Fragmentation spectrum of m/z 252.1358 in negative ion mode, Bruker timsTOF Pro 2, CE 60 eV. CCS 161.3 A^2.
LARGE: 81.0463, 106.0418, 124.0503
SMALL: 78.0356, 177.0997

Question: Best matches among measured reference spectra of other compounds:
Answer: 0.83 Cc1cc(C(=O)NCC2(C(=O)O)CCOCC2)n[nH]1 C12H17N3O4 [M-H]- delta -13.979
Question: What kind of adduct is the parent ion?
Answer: [M-H]-
Question: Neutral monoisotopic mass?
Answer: 253.1426
Question: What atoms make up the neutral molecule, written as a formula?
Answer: C12H19N3O3
Question: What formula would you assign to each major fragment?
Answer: 124.0503 C5H6N3O-, 106.0418 C5H4N3-, 81.0463 C4H5N2-
Question: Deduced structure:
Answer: CCC(CC)(CNC(=O)c1cc(C)[nH]n1)C(=O)O
